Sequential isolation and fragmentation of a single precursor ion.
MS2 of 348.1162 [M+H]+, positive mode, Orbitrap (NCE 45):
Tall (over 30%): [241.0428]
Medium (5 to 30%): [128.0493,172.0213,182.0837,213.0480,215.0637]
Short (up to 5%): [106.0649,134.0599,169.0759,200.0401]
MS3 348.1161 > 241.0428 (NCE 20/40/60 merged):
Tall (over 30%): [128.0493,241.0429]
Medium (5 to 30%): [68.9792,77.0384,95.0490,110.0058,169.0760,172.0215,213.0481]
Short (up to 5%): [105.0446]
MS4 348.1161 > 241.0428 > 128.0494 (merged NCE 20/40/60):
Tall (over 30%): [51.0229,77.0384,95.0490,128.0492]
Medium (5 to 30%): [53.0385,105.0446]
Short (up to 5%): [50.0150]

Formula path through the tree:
C20H18N3OS+ -(C7H9N)-> C13H9N2OS+
1. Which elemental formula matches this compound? C20H17N3OS
2. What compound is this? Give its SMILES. Cc1ccccc1NC(=O)c1cc2c(C)nn(-c3ccccc3)c2s1
3. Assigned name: 3-methyl-N-(2-methylphenyl)-1-phenyl-1H-thieno[2,3-c]pyrazole-5-carboxamide
